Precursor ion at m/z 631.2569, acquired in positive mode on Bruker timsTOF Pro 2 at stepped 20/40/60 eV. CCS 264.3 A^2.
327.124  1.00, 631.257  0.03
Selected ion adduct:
[2M+Na]+
Q: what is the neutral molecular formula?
C15H17FN4O2
